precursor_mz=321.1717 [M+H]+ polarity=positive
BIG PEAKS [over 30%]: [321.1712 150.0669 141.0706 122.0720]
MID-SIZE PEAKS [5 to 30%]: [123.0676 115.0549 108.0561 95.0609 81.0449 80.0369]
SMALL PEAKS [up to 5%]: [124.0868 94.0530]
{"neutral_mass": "320.1637", "candidate_formulas": "C19H20N4O (+2.2 ppm), C15H28O5S (-4.1 ppm), C14H20F4N4 (+6.3 ppm), C18H24O5 (+6.4 ppm); 30 CHNOPSFCl formulas within 10 ppm", "formula": "C19H20N4O", "fragments": "150.0669 C7H8N3O+, 141.0706 C11H9+, 122.0720 C6H8N3+, 108.0561 C5H6N3+, 95.0609 C5H7N2+, 94.0530 C5H6N2+, 81.0449 C4H5N2+, 80.0369 C4H4N2+", "groups": "amide, benzene ring", "smiles": "CN(Cc1ccc2ccccc2c1)C(=O)CN(C)c1cnccn1", "instrument": "Bruker timsTOF Pro 2", "collision_energy": "20/40/60 eV combined", "ccs": "167.1"}
